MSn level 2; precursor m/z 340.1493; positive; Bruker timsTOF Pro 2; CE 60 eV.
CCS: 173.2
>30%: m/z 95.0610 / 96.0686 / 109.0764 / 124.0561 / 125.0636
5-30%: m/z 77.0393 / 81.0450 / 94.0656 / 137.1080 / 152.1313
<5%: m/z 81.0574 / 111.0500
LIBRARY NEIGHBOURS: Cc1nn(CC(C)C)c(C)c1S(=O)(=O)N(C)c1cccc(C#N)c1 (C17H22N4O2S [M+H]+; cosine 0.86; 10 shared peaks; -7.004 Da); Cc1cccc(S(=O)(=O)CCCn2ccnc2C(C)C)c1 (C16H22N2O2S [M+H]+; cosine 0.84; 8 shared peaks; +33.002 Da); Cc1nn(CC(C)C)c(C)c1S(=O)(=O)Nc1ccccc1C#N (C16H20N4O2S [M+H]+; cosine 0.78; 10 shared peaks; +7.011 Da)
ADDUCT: [M+H]+
FORMULA: C16H22FN3O2S
SMILES: Cc1nn(CC(C)C)c(C)c1S(=O)(=O)N(C)c1ccccc1F
NAME: N-(2-fluorophenyl)-N,3,5-trimethyl-1-(2-methylpropyl)-1H-pyrazole-4-sulfonamide
